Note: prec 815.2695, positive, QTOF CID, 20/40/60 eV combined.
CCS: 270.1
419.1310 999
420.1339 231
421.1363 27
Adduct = [2M+Na]+
Formula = C18H19F3N4O3
